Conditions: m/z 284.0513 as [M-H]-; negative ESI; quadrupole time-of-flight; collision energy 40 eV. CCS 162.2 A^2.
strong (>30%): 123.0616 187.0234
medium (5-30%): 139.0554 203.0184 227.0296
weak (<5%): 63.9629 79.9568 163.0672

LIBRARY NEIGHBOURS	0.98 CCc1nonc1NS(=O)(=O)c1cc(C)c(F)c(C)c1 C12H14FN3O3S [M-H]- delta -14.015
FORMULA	C11H12FN3O3S
SMILES	Cc1cc(S(=O)(=O)Nc2nonc2C)cc(C)c1F
